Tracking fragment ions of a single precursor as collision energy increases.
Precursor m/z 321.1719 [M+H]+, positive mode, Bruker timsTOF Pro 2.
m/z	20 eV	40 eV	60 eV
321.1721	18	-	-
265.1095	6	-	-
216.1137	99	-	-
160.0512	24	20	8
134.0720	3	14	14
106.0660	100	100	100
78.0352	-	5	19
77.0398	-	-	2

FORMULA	C19H20N4O
SMILES	O=C(CC1CC1)Nc1nc2ccccc2n1CCc1ccccn1
